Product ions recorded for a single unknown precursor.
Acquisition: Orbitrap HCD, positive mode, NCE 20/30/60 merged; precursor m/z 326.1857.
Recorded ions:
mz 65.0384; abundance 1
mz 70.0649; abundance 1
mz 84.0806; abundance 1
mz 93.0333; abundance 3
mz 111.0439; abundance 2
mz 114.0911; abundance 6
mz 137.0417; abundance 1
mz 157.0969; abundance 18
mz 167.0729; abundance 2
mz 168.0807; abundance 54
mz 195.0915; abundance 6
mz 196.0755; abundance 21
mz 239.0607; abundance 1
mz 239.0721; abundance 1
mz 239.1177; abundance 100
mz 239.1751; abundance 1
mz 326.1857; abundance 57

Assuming [M+H]+, what neutral mass results? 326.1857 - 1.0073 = 325.1784 Da.
Note: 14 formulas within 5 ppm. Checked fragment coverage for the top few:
C11H27N5O4S +0.1 ppm, 71%
C9H21F2N9O2 -0.6 ppm, 97%
C19H23N3O2 -1.9 ppm, 99%
C10H25FN7O2P -2.2 ppm, 97%
Candidate C19H23N3O2 preferred (-1.9 ppm, RDBE 10); candidates such as C9H21F2N9O2 achieve the same coverage only with more heteroatom kinds.
Identify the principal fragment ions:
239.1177 C15H15N2O+, loss of morpholine (C4H9NO)
196.0755 C13H10NO+, loss of C6H14N2O
195.0915 C13H11N2+, loss of C6H13NO2
168.0807 C12H10N+, loss of C7H14N2O2
157.0969 C7H13N2O2+, loss of C12H11N
114.0911 C6H12NO+, loss of C13H12N2O
Fragmentation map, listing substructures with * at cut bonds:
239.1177 *CCNC(=O)N(c1ccccc1)c1ccccc1
196.0755 *C(=O)N(c1ccccc1)c1ccccc1
168.0807 *N(c1ccccc1)c1ccccc1
157.0969 *C(=O)NCCN1CCOCC1
Identified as c1cccc(N(C(=O)NCCN2CCOCC2)c2ccccc2)c1 (molecular formula C19H23N3O2).
